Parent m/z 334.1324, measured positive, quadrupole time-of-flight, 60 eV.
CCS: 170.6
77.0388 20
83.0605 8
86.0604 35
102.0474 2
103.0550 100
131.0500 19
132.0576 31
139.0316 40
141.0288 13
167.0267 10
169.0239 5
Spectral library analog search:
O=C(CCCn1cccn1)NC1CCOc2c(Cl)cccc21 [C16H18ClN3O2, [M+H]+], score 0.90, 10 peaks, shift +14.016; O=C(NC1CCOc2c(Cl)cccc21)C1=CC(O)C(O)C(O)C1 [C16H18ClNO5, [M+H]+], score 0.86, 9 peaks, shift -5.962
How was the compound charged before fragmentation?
[M+H]+
Which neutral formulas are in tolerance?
C10H20ClN9S (+0.1 ppm), C10H19F4N5OS (+1.4 ppm), C17H20ClN3O2 (+2.2 ppm), C10H16F5N5O2 (+8.1 ppm); 59 CHNOPSFCl formulas within 10 ppm
Q: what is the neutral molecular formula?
C17H20ClN3O2
Formula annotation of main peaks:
139.0316 C8H8Cl+; 131.0500 C9H7O+; 103.0550 C8H7+; 86.0604 C4H8NO+; 77.0388 C6H5+
Structure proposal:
O=C(CCCn1ccnc1C)NC1CCOc2c(Cl)cccc21
